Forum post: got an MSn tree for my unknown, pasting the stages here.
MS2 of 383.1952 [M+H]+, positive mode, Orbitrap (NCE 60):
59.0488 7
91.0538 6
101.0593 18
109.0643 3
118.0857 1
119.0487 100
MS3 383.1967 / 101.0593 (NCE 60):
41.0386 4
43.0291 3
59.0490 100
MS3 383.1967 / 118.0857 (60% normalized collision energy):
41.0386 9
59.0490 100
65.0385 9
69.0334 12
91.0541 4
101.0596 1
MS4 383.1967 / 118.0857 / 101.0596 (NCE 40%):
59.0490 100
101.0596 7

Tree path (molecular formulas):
C22H27N2O4+, minus C17H18N2O2 gives C5H9O2+
C22H27N2O4+, minus C17H15NO2 gives C5H12NO2+, minus H3N gives C5H9O2+
{"formula": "C22H26N2O4", "smiles": "COC(=O)CCCNC(=O)C(Cc1ccccc1)NC(=O)c1ccc(C)cc1"}
